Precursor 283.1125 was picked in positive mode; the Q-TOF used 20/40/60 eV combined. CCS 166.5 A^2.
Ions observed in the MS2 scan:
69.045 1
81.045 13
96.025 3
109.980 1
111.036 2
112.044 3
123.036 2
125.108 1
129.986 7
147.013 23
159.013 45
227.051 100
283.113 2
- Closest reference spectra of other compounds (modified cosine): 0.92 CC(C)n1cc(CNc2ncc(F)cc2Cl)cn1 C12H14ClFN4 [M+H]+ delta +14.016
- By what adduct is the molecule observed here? [M+H]+
- MONOISOTOPIC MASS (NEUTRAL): 282.1048
- Empirical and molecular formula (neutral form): C13H16ClFN4
- Write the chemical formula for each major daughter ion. 227.051 C9H9ClFN4+; 159.013 C6H5ClFN2+; 147.013 C5H5ClFN2+
- Identify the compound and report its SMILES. CC(C)(C)n1cc(CNc2ncc(F)cc2Cl)cn1
